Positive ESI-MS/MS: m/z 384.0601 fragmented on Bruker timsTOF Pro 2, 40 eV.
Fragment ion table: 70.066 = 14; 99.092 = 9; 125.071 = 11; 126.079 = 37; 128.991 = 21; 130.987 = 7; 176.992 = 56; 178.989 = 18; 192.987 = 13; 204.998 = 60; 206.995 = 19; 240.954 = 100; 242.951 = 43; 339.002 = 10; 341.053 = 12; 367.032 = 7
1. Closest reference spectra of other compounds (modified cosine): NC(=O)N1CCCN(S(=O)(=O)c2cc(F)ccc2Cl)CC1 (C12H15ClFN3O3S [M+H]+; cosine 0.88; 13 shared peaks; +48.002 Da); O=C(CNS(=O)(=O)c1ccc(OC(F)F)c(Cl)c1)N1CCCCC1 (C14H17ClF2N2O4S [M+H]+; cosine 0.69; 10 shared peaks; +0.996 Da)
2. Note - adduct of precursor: [M+H]+
3. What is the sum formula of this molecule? C13H16ClF2N3O4S
4. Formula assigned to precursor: C13H17ClF2N3O4S+
5. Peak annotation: 240.954 C7H4ClF2O3S+; 128.991 C6H3ClF+; 126.079 C6H10N2O+
6. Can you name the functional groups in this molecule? sulfonamide, urea, benzene ring, aryl chloride
7. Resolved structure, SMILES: NC(=O)N1CCCN(S(=O)(=O)c2ccc(OC(F)F)c(Cl)c2)CC1
8. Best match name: 4-[3-chloro-4-(difluoromethoxy)benzenesulfonyl]-1,4-diazepane-1-carboxamide
